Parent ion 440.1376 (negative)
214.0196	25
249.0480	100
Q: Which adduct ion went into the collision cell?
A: [M+Cl]-
Q: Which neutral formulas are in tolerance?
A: C13H29F2N5O3S2 (+0.5 ppm), C23H23N3O4 (-1.6 ppm), C17H29Cl2N5O2 (-4.0 ppm); 58 CHNOPSFCl formulas within 5 ppm
Q: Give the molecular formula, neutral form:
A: C23H23N3O4
Q: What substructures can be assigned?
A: amide, lactam, imide, benzene ring
Q: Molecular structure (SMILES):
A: CC(C)CN1C(=O)CCc2cc(NC(=O)CN3C(=O)c4ccccc4C3=O)ccc21
Q: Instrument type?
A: Orbitrap ID-X
Q: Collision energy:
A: 60% (normalized)
